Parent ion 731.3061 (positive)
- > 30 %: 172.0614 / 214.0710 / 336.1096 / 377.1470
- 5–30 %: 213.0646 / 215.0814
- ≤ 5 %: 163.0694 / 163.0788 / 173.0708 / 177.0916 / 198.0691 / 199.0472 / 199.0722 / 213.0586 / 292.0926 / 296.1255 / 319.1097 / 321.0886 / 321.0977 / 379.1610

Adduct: [2M+Na]+
Formula: C20H22N2O4
Smiles: C(=C)Cc1cc(OC)ccc1OCC(=O)Nc1cccc(C(=O)NC)c1
Instrument: Bruker timsTOF Pro 2
Collision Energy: 60 eV
Ccs: 273.9
